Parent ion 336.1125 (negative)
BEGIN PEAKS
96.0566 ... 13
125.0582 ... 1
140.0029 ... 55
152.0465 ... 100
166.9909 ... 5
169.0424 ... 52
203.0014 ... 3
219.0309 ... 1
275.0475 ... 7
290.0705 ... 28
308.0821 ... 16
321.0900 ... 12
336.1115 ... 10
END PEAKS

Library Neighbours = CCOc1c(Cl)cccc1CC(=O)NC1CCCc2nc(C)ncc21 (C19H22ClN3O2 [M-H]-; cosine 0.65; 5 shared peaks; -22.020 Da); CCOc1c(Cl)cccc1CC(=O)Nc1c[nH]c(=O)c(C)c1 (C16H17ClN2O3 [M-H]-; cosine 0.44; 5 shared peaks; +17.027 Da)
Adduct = [M-H]-
Candidate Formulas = C16H20ClN3O3 (+1.4 ppm), C12H21F2N5S2 (-2.6 ppm), C15H25Cl2NO3 (-4.1 ppm), C10H20F4N3O3P (+5.7 ppm), C13H19F3N3O2P (+9.1 ppm); 60 CHNOPSFCl formulas within 10 ppm
Formula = C16H20ClN3O3
Smiles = CCOc1c(Cl)cccc1CC(=O)Nc1c(C)nn(C)c1OC
Instrument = Bruker timsTOF Pro 2
Collision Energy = stepped 20/40/60 eV
Ccs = 178.8
